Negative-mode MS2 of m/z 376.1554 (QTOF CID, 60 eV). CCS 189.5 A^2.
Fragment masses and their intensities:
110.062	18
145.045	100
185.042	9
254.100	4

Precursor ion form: [M+HCOO]-. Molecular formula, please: C19H22FNO3. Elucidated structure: O=C(NC(CCO)C1CCOCC1)c1ccc(F)c2ccccc12.
